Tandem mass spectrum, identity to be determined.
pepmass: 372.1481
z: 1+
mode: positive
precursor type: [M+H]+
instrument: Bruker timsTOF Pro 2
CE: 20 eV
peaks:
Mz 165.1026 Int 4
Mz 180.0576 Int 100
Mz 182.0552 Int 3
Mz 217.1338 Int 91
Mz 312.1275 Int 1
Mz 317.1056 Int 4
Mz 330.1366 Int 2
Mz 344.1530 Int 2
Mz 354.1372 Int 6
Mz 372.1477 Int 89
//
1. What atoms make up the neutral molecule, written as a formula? C20H22ClN3O2
2. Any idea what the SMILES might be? CC(=O)N(C)c1cccc(NC2CCCN(c3ccccc3Cl)C2=O)c1
